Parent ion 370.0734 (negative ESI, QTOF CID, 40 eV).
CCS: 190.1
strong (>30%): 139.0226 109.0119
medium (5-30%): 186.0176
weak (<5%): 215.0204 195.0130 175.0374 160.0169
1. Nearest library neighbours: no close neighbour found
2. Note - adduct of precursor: [M-H]-
3. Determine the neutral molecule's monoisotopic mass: 371.0803
4. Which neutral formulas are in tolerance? C17H16F3NO3S (+1.0 ppm), C15H18F5NS2 (+1.6 ppm), C11H21N3O7S2 (-3.8 ppm), C9H21ClF3N5OS2 (-5.8 ppm), C21H19Cl2NO (-10.0 ppm); 134 CHNOPSFCl formulas within 10 ppm
5. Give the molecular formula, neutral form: C17H16F3NO3S
6. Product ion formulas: 186.0176 C8H3F3NO-; 139.0226 C7H7OS-; 109.0119 C6H5S-
7. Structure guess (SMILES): COc1ccc(CNC(=O)c2cc3c(s2)CCOC3)c(C(F)(F)F)c1
